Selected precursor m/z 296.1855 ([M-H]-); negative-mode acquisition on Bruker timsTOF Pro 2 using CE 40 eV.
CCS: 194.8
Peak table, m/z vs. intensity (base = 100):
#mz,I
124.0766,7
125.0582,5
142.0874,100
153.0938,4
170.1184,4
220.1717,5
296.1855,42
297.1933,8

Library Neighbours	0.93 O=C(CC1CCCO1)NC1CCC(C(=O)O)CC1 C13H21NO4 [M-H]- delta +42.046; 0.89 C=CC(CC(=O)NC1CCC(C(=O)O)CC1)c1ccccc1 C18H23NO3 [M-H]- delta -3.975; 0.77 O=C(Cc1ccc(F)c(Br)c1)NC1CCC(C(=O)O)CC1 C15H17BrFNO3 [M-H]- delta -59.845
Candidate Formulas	C14H26F3NO2 (+4.1 ppm), C16H27NO4 (-4.1 ppm), C12H23N7O2 (+4.9 ppm); 13 CHNOPSFCl formulas within 10 ppm
Formula	C16H27NO4
Groups	carboxylic acid; amide; methoxy
Smiles	COC1CCCC(CC(=O)NC2CCC(C(=O)O)CC2)C1
